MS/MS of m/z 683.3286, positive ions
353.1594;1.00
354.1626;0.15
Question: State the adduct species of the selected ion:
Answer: [2M+Na]+
Question: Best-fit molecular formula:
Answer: C17H22N4O3
Question: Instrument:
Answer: Bruker timsTOF Pro 2
Question: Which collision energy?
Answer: 40 eV
Question: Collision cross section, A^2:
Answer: 246.9
